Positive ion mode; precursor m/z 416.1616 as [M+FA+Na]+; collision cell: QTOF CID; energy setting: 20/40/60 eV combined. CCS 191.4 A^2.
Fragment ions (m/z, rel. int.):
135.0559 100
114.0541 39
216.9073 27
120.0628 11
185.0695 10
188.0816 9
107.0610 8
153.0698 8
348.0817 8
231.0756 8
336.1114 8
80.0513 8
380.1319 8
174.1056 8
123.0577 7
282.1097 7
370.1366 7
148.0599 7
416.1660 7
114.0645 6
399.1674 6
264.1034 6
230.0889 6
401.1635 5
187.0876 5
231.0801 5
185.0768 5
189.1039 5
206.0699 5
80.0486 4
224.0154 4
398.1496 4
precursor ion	C19H27N3NaO4S+
formula	C18H25N3O2S
smiles	Cc1ccsc1C(=O)NCC1CCN(Cc2nc(C)c(C)o2)CC1
